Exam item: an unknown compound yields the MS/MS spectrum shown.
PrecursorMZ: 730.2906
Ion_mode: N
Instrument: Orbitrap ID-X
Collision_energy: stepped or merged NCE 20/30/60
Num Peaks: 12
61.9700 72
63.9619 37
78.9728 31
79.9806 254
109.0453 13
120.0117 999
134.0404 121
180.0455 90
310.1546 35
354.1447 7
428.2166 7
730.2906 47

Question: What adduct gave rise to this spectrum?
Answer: [M-H]-
Question: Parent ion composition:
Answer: C35H45FN5O9S-
Question: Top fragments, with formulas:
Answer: 79.9806 H2NO2S-, 63.9619 O2S-, 61.9700 NOS-
Question: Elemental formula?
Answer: C35H46FN5O9S
Question: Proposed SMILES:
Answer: CC(C)(C)OC(=O)NC1CCCCCC=CC2CC2(C(=O)NS(=O)(=O)C2CC2)NC(=O)C2CC(OC(=O)N3Cc4cccc(F)c4C3)CN2C1=O
Question: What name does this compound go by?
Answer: Danoprevir
